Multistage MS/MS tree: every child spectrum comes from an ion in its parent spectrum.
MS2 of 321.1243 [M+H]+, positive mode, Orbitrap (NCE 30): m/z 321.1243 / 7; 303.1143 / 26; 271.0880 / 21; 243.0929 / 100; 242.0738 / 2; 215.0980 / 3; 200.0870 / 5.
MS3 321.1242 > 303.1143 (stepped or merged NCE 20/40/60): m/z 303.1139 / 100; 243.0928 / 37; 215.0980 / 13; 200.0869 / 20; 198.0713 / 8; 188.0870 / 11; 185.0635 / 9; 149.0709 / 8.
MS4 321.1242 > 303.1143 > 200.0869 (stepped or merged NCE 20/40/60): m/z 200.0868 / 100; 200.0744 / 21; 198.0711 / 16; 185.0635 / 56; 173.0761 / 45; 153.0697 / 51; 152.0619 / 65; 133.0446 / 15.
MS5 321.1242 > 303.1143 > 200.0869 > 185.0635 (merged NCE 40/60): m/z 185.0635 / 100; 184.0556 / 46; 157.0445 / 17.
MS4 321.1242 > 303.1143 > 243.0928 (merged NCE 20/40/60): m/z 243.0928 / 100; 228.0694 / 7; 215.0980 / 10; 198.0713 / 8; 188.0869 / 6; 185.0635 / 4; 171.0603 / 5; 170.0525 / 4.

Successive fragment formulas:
C16H18FN2O4+ -(H2O)-> C16H16FN2O3+ -(C2H4O2)-> C14H12FN2O+
Question: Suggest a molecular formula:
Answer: C16H17FN2O4
Question: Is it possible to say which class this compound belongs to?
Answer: Benzenoids > Benzene and substituted derivatives > Halobenzenes
Question: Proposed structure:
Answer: COC(=O)C1C(c2cccc(F)c2)c2c([nH][nH]c2=O)CC1(C)O
